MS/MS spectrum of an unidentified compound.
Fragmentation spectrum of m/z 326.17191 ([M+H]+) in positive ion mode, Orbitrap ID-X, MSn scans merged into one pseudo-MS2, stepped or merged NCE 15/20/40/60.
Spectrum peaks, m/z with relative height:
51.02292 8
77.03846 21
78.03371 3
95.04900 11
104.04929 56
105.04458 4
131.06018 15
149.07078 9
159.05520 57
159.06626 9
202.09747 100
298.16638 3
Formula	C16H19N7O
Smiles	c1cc(C)c(-n2cnnn2)cc1C(=O)NCCn1nc(C)cc1C
Name	EiM08-40251
